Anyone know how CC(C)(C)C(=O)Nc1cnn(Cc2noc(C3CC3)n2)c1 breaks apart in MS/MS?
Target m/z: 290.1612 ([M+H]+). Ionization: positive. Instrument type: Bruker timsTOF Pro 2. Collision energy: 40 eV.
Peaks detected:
69.034 : 12 (C4H5O+); 69.045 : 10 (C3H5N2+); 84.056 : 8 (C3H6N3+); 96.056 : 16 (C4H6N3+);
97.040 : 9 (C4H5N2O+); 111.067 : 12; 124.051 : 17 (C5H6N3O+); 137.071 : 32 (C7H9N2O+);
151.087 : 19 (C8H11N2O+); 152.093 : 13; 153.103 : 15; 168.113 : 56 (C8H14N3O+);
180.113 : 100 (C9H14N3O+); 222.135 : 73 (C10H16N5O+)
